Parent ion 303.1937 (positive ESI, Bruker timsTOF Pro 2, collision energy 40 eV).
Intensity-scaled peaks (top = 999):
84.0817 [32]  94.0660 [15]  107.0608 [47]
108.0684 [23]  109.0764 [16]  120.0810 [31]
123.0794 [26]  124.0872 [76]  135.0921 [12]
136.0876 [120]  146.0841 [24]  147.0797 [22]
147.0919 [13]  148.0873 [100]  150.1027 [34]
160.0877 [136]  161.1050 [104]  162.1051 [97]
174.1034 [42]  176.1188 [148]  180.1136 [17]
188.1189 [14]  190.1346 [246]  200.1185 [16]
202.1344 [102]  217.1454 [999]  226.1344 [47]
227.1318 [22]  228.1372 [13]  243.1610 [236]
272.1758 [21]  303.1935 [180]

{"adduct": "[M+H]+", "formula": "C15H22N6O", "smiles": "COCc1n[nH]c(C2CCCCN2c2cc(C)nc(C)n2)n1"}
